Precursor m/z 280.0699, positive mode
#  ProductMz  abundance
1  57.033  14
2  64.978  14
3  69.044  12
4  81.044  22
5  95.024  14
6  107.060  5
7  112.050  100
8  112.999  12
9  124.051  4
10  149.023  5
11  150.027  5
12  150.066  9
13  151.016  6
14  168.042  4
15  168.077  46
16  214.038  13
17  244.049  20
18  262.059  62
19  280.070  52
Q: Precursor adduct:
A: [M+H]+
Q: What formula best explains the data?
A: C8H14N3O6P
Q: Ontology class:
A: Organoheterocyclic compounds > Diazines > Pyrimidines and pyrimidine derivatives
Q: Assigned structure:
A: c1(=O)nc(N)ccn1CC(CO)OCP(=O)(O)O
Q: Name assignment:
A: Cidofovir
Q: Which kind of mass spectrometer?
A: Orbitrap ID-X
Q: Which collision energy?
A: NCE 20/30/60 merged
